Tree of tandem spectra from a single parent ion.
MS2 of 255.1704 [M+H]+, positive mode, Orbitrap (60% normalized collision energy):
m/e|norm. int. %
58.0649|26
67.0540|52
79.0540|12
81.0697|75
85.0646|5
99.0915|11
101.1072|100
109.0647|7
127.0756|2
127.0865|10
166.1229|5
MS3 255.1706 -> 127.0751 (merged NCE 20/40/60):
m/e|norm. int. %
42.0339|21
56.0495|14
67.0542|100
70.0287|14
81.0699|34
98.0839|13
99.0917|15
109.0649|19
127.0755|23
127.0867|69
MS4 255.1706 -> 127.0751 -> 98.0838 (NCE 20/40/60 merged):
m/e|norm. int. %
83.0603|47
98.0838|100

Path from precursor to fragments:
C13H23N2O3+ -(C6H12N2O)-> C7H11O2+
FORMULA	C13H22N2O3
SMILES	CN1CCN(C(=O)CC2(C(=O)O)CCCC2)CC1
